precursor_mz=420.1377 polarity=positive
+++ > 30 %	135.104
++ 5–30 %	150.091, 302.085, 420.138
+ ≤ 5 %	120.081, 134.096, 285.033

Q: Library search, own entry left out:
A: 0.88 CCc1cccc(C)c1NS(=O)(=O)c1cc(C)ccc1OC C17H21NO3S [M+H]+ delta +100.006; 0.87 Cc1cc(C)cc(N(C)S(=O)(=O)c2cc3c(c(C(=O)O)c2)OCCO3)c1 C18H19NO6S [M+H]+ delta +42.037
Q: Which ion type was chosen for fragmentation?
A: [M+H]+
Q: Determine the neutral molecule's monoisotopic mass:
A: 419.1304
Q: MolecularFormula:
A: C23H21N3O3S
Q: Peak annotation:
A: 285.033 C14H9N2O3S+; 135.104 C9H13N+
Q: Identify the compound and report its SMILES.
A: c1(-c2ccccc2S(=O)(=O)N(C)c2ccccc2CC)nc(-c2ccccc2)no1
Q: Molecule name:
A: N-(2-ETHYLPHENYL)-N-METHYL-2-(3-PHENYL-1,2,4-OXADIAZOL-5-YL)BENZENE-1-SULFONAMIDE
Q: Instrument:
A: Orbitrap ID-X
Q: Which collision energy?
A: NCE 20
